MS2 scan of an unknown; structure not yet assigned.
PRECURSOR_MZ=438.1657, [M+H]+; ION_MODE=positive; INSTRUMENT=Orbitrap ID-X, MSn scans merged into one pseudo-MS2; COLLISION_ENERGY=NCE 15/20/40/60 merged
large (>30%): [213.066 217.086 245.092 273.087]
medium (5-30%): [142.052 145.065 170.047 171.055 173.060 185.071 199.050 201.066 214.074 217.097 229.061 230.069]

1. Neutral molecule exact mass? 437.1587
2. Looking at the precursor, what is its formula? C23H24N3O6+
3. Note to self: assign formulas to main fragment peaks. 273.087 C14H13N2O4+, 245.092 C13H13N2O3+, 213.066 C12H9N2O2+
4. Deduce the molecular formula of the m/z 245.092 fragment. C13H13N2O3+
5. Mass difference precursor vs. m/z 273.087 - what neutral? C9H11NO2
6. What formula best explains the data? C23H23N3O6
7. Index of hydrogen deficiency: 14
8. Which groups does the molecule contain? carboxylic acid, amide, methoxy, benzene ring
9. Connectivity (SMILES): COc1ccc(-c2ccc(=O)n(CC(=O)NC(Cc3ccccc3)C(=O)O)n2)cc1OC
